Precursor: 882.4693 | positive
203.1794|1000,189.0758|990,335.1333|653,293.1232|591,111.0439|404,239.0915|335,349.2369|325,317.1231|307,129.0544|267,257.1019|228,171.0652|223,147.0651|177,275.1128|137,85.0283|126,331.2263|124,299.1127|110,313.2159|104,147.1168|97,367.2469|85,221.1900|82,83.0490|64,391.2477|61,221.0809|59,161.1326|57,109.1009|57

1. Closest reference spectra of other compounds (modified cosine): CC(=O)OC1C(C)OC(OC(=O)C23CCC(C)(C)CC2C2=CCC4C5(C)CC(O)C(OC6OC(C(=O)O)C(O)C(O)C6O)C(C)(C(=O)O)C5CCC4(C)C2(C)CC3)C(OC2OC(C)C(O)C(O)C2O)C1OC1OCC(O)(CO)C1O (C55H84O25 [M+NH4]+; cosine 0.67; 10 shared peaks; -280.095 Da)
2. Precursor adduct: [M+NH4]+
3. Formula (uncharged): C41H68O19
4. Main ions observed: 335.1333 C14H23O9+, 203.1794 C15H23+, 189.0758 C8H13O5+
5. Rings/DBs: 8
6. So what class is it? Terpene glycosides
7. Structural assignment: CC1OC(OC2C(C)OC(OC3C(C)OC(OC4C(C)OC(OCC(C)=CCCC(C)=CCCC(C)(O)C=C)C(O)C4O)C(O)C3O)C(O)C2O)C(O)C(O)C1OC(C)=O
8. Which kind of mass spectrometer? Orbitrap ID-X
9. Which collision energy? NCE 15%
